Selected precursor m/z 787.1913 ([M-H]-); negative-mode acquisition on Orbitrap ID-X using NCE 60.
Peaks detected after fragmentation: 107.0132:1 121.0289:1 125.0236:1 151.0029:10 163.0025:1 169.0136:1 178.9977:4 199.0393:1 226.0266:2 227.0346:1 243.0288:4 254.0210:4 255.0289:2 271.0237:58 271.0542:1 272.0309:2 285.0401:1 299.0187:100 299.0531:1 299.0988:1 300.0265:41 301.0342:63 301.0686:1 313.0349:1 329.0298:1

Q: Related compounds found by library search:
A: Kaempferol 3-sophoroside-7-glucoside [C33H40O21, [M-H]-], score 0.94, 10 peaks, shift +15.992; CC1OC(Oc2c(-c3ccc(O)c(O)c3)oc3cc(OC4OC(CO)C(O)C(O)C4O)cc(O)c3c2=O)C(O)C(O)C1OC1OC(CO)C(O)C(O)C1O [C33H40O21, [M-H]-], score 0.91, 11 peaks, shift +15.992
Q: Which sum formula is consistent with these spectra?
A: C33H40O22
Q: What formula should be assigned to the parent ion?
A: C33H39O22-
Q: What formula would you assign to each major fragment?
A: 301.0342 C15H9O7-, 300.0265 C15H8O7-, 299.0187 C15H7O7-, 271.0237 C14H7O6-, 151.0029 C7H3O4-
Q: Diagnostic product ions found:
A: 151.0029 = flavonoid A-ring RDA ion (1,3A-)
Q: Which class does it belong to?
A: Flavonoids
Q: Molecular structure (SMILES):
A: O=c1c(OC2OC(CO)C(O)C(O)C2O)c(-c2ccc(O)c(O)c2)oc2cc(OC3OC(COC4OC(CO)C(O)C(O)C4O)C(O)C(O)C3O)cc(O)c12
Q: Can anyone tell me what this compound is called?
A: Quercetin 3-O-beta-D-glucose-7-O-beta-D-gentiobioside
Q: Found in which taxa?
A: Gleditsia triacanthos
